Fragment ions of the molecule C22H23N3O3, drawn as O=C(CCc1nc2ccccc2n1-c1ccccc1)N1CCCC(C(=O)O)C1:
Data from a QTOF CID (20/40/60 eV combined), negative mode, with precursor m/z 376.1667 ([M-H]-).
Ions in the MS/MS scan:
m/z,相対強度,帰属
376.1645,1.00,C22H22N3O3-
128.0720,0.46,C6H10NO2-
130.0537,0.30,C8H6N2-
221.1079,0.22,C15H13N2-
247.0880,0.22,C16H11N2O-
219.0927,0.21,C15H11N2-
131.0510,0.10,
191.0624,0.03,C13H7N2-
